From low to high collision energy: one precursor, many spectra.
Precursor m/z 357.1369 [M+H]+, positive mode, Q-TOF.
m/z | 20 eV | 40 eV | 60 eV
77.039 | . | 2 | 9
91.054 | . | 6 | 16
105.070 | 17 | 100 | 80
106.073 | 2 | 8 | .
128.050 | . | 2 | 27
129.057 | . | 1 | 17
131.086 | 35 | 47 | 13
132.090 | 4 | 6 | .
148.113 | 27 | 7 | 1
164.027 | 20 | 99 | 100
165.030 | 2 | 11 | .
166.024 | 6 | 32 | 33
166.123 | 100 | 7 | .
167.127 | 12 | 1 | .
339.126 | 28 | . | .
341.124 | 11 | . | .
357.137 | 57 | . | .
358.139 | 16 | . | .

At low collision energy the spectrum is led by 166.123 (C10H16NO+); at high energy, 164.027 (C9H7ClN+) takes over.
Question: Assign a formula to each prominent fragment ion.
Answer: 339.126 C20H20ClN2O+, 166.123 C10H16NO+, 164.027 C9H7ClN+, 148.113 C10H14N+, 131.086 C10H11+, 129.057 C9H7N+, 128.050 C9H6N+, 105.070 C8H9+
Question: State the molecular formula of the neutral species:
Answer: C20H21ClN2O2
Question: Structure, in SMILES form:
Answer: Cc1cccc(CC(CO)NC(=O)Cc2c[nH]c3ccc(Cl)cc23)c1
